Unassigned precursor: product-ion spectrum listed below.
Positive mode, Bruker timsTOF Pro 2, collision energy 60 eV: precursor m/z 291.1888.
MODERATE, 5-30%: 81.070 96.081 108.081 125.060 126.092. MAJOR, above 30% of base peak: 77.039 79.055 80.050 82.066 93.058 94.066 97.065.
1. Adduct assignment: [M+H]+
2. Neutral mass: 290.1806
3. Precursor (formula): C14H25F2N2O2+
4. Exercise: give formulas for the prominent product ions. 97.065 C6H9O+, 93.058 C6H7N+, 82.066 C5H8N+, 80.050 C5H6N+, 77.039 C6H5+
5. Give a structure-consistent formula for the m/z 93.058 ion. C6H7N+
6. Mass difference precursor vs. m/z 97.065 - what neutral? C8H16F2N2O
7. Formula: C14H24F2N2O2
8. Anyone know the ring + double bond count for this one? 3
9. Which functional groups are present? amide, secondary amine, pyrrolidine
10. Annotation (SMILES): CC(F)(F)C(C)(C)CNC(=O)C12CNCC1CCOC2
